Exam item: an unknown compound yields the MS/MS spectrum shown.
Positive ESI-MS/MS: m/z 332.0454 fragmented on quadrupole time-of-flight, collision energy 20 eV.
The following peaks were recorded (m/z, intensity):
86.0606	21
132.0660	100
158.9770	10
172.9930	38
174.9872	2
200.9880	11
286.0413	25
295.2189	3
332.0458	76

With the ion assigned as [M+H]+, the free molecule has mass 332.0454 - 1.0073 = 331.0381.
Candidates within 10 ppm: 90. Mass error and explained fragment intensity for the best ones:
C8H12F2N3O7P +0.1 ppm, 98%
C14H15Cl2NO4 +0.9 ppm, 97%
C13H15ClNO5P +1.5 ppm, 97%
C9H14FNO9S +2.4 ppm, 98%
Equal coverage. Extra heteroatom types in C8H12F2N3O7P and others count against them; C14H15Cl2NO4 stands (+0.9 ppm, RDBE 7).
So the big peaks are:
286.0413 C13H14Cl2NO2+, loss of formic acid (or H2O + CO) (CH2O2)
200.9880 C9H7Cl2O+, loss of C5H9NO3
172.9930 C8H7Cl2+, loss of C6H9NO4
158.9770 C7H5Cl2+, loss of C7H11NO4
132.0660 C5H10NO3+, loss of C9H6Cl2O
86.0606 C4H8NO+, loss of C10H8Cl2O3
Annotation: O=C(O)C1CN(C(=O)CCc2ccc(Cl)cc2Cl)CCO1, C14H15Cl2NO4
